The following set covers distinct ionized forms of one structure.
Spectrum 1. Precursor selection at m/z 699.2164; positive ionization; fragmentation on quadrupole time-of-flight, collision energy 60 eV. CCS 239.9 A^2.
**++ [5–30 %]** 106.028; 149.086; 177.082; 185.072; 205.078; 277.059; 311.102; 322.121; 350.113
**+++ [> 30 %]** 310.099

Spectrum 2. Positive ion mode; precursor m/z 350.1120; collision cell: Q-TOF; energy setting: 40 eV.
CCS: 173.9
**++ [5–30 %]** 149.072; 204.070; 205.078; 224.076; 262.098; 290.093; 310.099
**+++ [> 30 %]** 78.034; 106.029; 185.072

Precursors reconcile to 349.1046 from 699.2164 as [2M+H]+; 349.1047 from 350.1120 as [M+H]+.
Which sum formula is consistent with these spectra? C17H14F3N3O2
Can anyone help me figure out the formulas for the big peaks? from the [2M+H]+ precursor, 310.099 C17H13FN3O2+; 106.028 C6H4NO+
Write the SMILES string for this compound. O=C1NCCN(C(=O)c2cccnc2)C1c1ccccc1C(F)(F)F
Give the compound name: 4-(pyridine-3-carbonyl)-3-[2-(trifluoromethyl)phenyl]piperazin-2-one
